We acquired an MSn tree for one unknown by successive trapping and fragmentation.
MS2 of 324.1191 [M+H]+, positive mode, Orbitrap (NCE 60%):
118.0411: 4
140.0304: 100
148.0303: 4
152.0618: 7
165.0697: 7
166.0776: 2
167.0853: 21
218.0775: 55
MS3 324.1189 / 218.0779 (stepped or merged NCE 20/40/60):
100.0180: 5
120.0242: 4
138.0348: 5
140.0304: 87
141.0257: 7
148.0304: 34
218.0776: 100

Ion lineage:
C20H16F2NO+, minus C7H6O gives C13H10F2N+
FORMULA: C20H15F2NO
SMILES: O=C(Nc1c(F)cccc1F)C(c1ccccc1)c1ccccc1
